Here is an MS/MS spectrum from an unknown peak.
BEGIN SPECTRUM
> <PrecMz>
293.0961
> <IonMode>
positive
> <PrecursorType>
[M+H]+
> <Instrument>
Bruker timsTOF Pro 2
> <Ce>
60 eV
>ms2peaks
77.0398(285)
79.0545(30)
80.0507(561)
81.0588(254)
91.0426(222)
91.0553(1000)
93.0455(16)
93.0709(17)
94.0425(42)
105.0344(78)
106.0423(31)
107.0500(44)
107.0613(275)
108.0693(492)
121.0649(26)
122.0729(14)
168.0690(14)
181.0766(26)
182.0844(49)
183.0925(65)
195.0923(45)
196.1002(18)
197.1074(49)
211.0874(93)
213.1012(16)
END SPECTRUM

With [M+H]+ as the ion type, we get M = 293.0961 - 1.0073 = 292.0888.
Within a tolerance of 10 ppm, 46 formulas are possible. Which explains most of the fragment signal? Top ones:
C14H14ClFN4 -1.0 ppm, 100%
C14H16N2O3S +2.3 ppm, 100%
C9H11F3N6O2 -2.5 ppm, 100%
C11H14F2N2O5 +6.0 ppm, 100%
C12H13FN6S -6.2 ppm, 100%
Coverage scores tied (C14H16N2O3S, C14H14ClFN4); formula set to C14H16N2O3S (+2.3 ppm, RDBE 8).
Can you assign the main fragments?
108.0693 C6H8N2+, loss of C8H9O3S
107.0613 C6H7N2+, loss of C8H10O3S
105.0344 C7H5O+, loss of C7H12N2O2S
91.0553 C7H7+, loss of C7H10N2O3S
91.0426 C6H5N+, loss of C8H12NO3S
80.0507 C5H6N+, loss of C9H11NO3S
77.0398 C6H5+, loss of C8H12N2O3S; phenyl
Fragment-to-structure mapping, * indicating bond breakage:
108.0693 *Nc1ncccc1C
107.0613 *Nc1ncccc1C
91.0553 *c1ccc(C)cc1*
91.0426 *c1ncccc1C
Answer: C14H16N2O3S, COc1ccc(C)cc1S(=O)(=O)Nc1ncccc1C
